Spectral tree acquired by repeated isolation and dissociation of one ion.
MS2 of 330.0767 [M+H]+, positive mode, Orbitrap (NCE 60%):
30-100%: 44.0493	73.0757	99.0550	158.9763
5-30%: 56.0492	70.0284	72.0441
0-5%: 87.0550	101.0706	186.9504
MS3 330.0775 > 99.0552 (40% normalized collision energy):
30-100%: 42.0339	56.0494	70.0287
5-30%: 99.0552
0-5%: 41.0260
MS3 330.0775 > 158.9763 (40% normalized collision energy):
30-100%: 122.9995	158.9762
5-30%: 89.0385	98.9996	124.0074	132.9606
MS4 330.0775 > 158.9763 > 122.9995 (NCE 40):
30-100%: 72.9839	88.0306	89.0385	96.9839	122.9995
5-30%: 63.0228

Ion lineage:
C14H18Cl2N3O2+ -(C10H11Cl2NO)-> C4H7N2O+
C14H18Cl2N3O2+ -(C7H13N3O2)-> C7H5Cl2+ -(ClH)-> C7H4Cl+
- Elemental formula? C14H17Cl2N3O2
- Which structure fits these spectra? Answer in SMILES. CC(Cc1ccc(Cl)cc1Cl)NC(=O)N1CCNC(=O)C1
- Record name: N-[1-(2,4-dichlorophenyl)propan-2-yl]-3-oxopiperazine-1-carboxamide
